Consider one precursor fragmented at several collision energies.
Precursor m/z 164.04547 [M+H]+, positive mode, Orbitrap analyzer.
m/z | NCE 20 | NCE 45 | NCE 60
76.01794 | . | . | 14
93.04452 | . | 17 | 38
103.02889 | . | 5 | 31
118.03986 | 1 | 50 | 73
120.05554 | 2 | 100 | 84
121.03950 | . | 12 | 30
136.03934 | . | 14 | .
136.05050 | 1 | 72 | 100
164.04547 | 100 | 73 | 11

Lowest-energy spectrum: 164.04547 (C7H6N3O2+) on top. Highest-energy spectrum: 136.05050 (C6H6N3O+) on top.
Fragments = 136.05050 C6H6N3O+; 120.05554 C6H6N3+; 118.03986 C6H4N3+; 103.02889 C6H3N2+
Formula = C7H5N3O2
Smiles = O=C(O)c1cnc2nc[nH]c2c1
Name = 3H-IMIDAZO[4,5-B]PYRIDINE-6-CARBOXYLIC ACID
